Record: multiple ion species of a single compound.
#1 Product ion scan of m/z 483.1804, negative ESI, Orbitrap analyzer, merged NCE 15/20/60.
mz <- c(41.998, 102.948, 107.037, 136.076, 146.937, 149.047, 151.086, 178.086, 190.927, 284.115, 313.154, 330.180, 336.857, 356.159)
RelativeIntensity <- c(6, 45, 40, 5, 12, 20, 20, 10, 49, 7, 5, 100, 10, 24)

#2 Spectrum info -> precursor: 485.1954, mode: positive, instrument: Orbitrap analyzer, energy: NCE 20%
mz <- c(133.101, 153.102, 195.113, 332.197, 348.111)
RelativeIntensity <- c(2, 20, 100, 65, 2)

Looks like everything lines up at 484.1877 from 483.1804 as [M-H]-; 484.1881 from 485.1954 as [M+H]+ neutral.
{"formula": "C25H29ClN4O4", "fragments": "from the [M-H]- precursor, 41.998 CNO-", "smiles": "CCOc1ccc(NC(=O)CC2C(=O)NC3CCCCC3N2C(=O)Nc2cccc(Cl)c2)cc1"}
